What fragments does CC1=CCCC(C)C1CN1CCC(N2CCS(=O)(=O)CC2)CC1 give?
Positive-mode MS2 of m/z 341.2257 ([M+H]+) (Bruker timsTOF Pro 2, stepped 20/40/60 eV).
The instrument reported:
206.1911 1.00 <C14H24N+> / 341.2264 0.84 <C18H33N2O2S+> /
98.0974 0.22 <C6H12N+> / 81.0708 0.07 <C6H9+> /
164.1442 0.06 <C11H18N+> / 124.1131 0.04 <C8H14N+> /
123.1178 0.03 <C9H15+> / 93.0706 0.02 <C7H9+> /
121.1020 0.02 <C9H13+>
